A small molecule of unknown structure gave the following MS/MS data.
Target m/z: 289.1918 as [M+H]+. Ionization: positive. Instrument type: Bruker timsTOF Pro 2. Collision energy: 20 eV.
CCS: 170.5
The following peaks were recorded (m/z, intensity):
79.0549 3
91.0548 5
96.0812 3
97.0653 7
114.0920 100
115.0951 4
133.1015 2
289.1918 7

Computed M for [M+H]+: 289.1918 - 1.0073 = 288.1845
Of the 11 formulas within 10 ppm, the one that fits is C17H24N2O2 (+2.6 ppm, RDBE 7).
Sub-formulas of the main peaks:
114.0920 C6H12NO+, loss of C11H13NO
97.0653 C6H9O+, loss of C11H16N2O
91.0548 C7H7+, loss of C10H18N2O2; benzyl/tropylium
Likely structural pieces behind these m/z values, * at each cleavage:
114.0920 *NC1CC2CCC1O2
97.0653 *C1CC2CCC1O2
91.0548 *C(*)c1ccccc1
This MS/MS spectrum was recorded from CCCC(NC(=O)NC1CC2CCC1O2)c1ccccc1, which has the formula C17H24N2O2.
